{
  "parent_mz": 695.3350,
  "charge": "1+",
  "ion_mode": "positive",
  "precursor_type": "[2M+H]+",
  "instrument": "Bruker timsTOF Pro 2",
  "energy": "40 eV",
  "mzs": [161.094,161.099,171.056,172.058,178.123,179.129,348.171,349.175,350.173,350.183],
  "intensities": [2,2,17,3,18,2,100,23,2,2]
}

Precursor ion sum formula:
C42H43N6O4+
Note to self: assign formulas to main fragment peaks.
348.171 C21H22N3O2+, 178.123 C11H16NO+, 171.056 C10H7N2O+
Identify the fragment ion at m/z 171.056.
C10H7N2O+
Which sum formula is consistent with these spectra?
C21H21N3O2
What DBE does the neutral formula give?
13
Inferred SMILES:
COc1ccc(C2CCCN2C(=O)Nc2cccc3cnccc23)cc1
Identify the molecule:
N-(isoquinolin-5-yl)-2-(4-methoxyphenyl)pyrrolidine-1-carboxamide
